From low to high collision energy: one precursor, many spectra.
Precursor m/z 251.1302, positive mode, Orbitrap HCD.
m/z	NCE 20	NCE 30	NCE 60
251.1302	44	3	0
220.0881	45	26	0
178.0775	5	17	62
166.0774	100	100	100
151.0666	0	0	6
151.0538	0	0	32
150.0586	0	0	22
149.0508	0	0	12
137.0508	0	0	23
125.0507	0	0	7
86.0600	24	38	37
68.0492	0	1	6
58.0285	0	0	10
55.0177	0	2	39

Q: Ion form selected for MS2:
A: [M+H]+
Q: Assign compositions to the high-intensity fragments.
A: 220.0881 C11H11FN3O+, 178.0775 C9H9FN3+, 166.0774 C8H9FN3+, 150.0586 C8H7FN2+, 149.0508 C8H6FN2+, 137.0508 C7H6FN2+, 86.0600 C4H8NO+, 58.0285 C2H4NO+
Q: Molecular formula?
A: C12H15FN4O
Q: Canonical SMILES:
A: CNC(=O)CCNc1nc2ccc(F)cc2n1C
